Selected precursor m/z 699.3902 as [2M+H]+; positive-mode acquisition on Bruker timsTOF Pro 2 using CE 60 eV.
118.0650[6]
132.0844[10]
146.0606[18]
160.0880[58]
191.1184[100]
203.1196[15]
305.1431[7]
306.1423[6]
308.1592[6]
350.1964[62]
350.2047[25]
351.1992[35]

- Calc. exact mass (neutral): 349.1903
- Top-ranked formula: C20H23N5O
- Resolved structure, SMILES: CCN1C(=O)CC(CNc2nc(C)cc(C)c2C#N)C1c1cccnc1
